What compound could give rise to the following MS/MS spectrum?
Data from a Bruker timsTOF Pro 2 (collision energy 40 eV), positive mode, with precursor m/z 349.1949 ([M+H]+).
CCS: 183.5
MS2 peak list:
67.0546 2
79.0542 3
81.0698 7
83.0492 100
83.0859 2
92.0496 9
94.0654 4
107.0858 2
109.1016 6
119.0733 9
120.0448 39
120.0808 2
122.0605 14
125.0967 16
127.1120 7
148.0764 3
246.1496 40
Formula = C19H28N2O2S
Smiles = CC(CC1CCOCC1)Nc1cccc(C(=O)N2CCSCC2)c1
